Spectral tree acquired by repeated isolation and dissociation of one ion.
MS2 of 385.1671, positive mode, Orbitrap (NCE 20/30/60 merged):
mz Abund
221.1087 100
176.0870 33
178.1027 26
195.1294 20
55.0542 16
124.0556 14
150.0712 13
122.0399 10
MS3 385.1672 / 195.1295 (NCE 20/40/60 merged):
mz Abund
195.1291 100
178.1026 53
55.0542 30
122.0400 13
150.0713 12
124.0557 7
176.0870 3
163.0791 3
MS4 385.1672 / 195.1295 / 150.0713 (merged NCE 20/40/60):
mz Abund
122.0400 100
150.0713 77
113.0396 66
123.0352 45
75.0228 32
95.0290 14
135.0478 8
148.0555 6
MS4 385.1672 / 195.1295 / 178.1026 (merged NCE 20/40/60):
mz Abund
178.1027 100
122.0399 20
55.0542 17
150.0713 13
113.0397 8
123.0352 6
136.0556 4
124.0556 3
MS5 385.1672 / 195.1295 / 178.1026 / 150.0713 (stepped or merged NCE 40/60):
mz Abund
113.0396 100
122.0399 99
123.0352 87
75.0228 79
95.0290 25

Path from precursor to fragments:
C20H22FN4O3+, minus C9H6N2O3 gives C11H16FN2+, minus C2H7N gives C9H9FN+
C20H22FN4O3+, minus C9H6N2O3 gives C11H16FN2+, minus H3N gives C11H13FN+, minus C2H4 gives C9H9FN+
Which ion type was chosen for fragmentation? [M+H]+
Top-ranked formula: C20H21FN4O3
What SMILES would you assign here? Cn1c(=O)oc2cc(NC(=O)NCC3CCN(c4ccc(F)cc4)C3)ccc21
